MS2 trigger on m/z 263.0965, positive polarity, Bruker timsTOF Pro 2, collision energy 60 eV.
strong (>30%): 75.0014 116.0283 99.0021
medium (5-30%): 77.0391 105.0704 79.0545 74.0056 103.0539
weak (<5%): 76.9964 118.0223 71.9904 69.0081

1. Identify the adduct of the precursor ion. [M+H]+
2. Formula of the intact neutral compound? C12H14N4OS
3. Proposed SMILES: Cc1nnc(NC(=O)NCCc2ccccc2)s1
